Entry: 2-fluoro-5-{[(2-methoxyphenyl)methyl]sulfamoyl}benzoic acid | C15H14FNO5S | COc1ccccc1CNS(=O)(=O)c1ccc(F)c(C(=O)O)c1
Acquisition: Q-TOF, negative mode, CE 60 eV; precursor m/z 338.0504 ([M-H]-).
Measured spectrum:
strong (>30%): 95.0303 [C6H4F-] 118.0294 [C7H4NO-]
medium (5-30%): 64.9703 [HO2S-] 93.0342 [C6H5O-] 94.0218 [C6H3F-] 120.0447 [C7H6NO-] 158.9920 [C6H4FO2S-] 167.0040
Ion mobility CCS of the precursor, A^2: 177.1
